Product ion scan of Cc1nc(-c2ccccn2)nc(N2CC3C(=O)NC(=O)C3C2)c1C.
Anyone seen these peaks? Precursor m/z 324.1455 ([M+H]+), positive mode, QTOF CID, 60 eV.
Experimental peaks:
Peak m/z | 78.035 | 80.050 | 105.045 | 108.081 | 143.061 | 170.073 | 184.088 | 186.103 | 211.099 | 213.114 | 237.115
Relative intensity | 33 | 10 | 100 | 10 | 48 | 10 | 28 | 12 | 21 | 60 | 11
